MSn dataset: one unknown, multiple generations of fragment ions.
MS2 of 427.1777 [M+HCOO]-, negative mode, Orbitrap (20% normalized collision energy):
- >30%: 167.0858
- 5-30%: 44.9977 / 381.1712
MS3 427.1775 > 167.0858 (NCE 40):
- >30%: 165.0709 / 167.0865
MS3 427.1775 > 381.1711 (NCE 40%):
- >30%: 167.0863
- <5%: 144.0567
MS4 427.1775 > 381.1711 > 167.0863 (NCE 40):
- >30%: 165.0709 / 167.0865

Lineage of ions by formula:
C25H23N4O3- -(C12H12N4O3)-> C13H11-
C25H23N4O3- -(CH2O2)-> C24H21N4O- -(C11H10N4O)-> C13H11-
Proposed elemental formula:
C24H22N4O
Inferred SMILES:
n1(CCNC(=O)C(c2ccccc2)c2ccccc2)cc(-c2cccnc2)cn1
Compound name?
2,2-diphenyl-N-{2-[4-(pyridin-3-yl)-1H-pyrazol-1-yl]ethyl}acetamide
